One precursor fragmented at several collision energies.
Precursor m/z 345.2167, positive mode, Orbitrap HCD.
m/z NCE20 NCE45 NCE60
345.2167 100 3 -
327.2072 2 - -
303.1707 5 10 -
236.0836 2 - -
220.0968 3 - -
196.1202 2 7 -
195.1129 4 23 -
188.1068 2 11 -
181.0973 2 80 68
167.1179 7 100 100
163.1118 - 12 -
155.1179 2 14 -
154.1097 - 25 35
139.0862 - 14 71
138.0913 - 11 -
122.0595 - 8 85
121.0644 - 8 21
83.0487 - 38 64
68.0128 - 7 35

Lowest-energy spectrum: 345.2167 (C20H29N2O3+) on top. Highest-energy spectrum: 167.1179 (C9H15N2O+) on top.
{"adduct": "[M+H]+", "fragments": "195.1129 C10H15N2O2+, 188.1068 C12H14NO+, 181.0973 C9H13N2O2+, 167.1179 C9H15N2O+, 163.1118 C11H15O+, 155.1179 C8H15N2O+, 154.1097 C8H14N2O+, 139.0862 C7H11N2O+", "formula": "C20H28N2O3", "smiles": "Cc1ccc(C(C)C)c(OCC(=O)NN=C2CC(=O)CC(C)(C)C2)c1"}
